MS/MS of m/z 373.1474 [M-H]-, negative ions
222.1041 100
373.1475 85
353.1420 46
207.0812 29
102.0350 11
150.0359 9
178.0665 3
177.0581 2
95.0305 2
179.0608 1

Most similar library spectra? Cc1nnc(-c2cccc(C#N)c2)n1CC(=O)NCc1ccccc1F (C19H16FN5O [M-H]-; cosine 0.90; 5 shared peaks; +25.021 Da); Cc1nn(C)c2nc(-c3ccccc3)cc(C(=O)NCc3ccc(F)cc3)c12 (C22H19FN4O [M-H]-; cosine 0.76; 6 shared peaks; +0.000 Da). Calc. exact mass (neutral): 374.1543. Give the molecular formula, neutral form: C22H19FN4O. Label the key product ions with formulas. 353.1420 C22H17N4O-, 222.1041 C14H12N3-, 150.0359 C8H5FNO-, 102.0350 C7H4N-. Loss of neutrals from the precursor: FH (hydrogen fluoride) to 353.1420. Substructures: amide; benzene ring; pyridine; pyrazole; aryl fluoride. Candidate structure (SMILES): c1(CNC(=O)c2cc(-c3ccccc3)nc3c2c(C)nn3C)ccccc1F. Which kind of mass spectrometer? Bruker timsTOF Pro 2. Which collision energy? 20/40/60 eV combined. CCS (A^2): 197.0.
